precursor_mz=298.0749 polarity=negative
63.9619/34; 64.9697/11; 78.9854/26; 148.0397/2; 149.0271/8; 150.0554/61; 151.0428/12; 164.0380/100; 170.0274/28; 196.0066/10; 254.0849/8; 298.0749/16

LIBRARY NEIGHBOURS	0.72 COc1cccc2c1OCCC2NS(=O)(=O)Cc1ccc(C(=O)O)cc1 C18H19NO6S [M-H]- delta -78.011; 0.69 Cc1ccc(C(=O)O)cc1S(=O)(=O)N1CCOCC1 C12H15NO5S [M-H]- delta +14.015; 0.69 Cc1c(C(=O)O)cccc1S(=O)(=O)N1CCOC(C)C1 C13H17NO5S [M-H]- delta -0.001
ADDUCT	[M-H]-
NEUTRAL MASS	299.0827
FORMULA	C13H17NO5S
GROUPS	carboxylic acid, sulfonamide, benzene ring
SMILES	O=C(O)c1cccc(CNS(=O)(=O)CC2CCCO2)c1
INSTRUMENT	Orbitrap ID-X
COLLISION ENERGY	30% (normalized)
